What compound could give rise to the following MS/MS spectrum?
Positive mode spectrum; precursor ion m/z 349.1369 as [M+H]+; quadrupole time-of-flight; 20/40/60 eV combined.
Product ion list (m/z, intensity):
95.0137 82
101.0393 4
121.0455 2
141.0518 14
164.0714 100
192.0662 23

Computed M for [M+H]+: 349.1369 - 1.0073 = 348.1296
Of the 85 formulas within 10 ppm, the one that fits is C18H18F2N2O3 (+3.1 ppm, RDBE 10).
Fragments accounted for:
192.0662 C10H10NO3+, loss of C8H9F2N
141.0518 C8H7F2+, loss of C10H12N2O3
Structural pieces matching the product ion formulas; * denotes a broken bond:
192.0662 *C(=O)C1CCCN1C(=O)c1ccco1
141.0518 *C(C)c1ccc(F)c(F)c1
Formula C18H18F2N2O3 - structure CC(NC(=O)C1CCCN1C(=O)c1ccco1)c1ccc(F)c(F)c1.
